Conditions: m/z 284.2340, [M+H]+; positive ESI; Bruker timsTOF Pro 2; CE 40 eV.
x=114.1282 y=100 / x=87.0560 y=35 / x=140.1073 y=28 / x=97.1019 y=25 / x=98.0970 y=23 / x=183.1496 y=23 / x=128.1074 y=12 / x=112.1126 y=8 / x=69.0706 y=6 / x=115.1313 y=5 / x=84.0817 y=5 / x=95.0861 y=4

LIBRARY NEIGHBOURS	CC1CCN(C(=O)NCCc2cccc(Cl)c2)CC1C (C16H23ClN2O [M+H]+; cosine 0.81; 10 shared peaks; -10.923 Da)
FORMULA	C15H29N3O2
FRAGMENTS	140.1073 C8H14NO+, 114.1282 C7H16N+, 98.0970 C6H12N+, 97.1019 C7H13+, 87.0560 C3H7N2O+
SMILES	CC1CCN(C(=O)NCCNC(=O)C(C)(C)C)CC1C
NAME	N-{2-[(3,4-dimethylpiperidine-1-carbonyl)amino]ethyl}-2,2-dimethylpropanamide
